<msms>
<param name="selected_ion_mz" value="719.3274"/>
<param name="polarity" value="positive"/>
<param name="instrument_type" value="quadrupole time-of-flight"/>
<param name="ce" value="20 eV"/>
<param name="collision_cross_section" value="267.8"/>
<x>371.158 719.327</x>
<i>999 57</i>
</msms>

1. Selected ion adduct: [2M+Na]+
2. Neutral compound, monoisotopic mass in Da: 348.1685
3. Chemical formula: C18H24N2O5
4. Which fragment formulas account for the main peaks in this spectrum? 371.158 C18H24N2NaO5+
5. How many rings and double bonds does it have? 8
